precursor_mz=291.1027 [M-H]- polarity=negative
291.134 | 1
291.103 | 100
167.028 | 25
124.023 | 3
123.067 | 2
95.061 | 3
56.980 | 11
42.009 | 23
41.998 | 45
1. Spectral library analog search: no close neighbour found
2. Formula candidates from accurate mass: C12H16N6OS (-2.2 ppm), C16H17FO4 (-3.8 ppm), C14H25ClS2 (+4.6 ppm); 20 CHNOPSFCl formulas within 5 ppm
3. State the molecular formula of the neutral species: C12H16N6OS
4. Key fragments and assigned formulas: 167.028 C7H7N2OS-, 124.023 C6H6NS-, 41.998 CNO-
5. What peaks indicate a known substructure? 41.998 = cyanate
6. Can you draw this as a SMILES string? CC(C)C(NC(=O)c1csc(C2CC2)n1)c1nn[nH]n1
7. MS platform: Orbitrap ID-X, MSn scans merged into one pseudo-MS2
8. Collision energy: stepped or merged NCE 20/30/40/60
